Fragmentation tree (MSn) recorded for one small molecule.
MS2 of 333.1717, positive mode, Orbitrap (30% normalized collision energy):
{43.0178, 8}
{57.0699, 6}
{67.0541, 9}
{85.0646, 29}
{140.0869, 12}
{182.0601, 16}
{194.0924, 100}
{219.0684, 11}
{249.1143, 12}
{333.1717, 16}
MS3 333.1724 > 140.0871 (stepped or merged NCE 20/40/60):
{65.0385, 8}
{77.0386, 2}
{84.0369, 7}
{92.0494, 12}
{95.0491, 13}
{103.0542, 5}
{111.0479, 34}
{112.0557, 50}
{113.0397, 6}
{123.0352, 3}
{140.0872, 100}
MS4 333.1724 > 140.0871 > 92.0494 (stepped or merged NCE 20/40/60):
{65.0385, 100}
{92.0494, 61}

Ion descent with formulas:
C17H22FN4O2+ -(C9H11N3O2)-> C8H11FN+ -(C2H5F)-> C6H6N+
adduct: [M+H]+
formula: C17H21FN4O2
smiles: CCc1ccc(NC(=O)Nc2cnn(CC3CCCO3)c2)cc1F
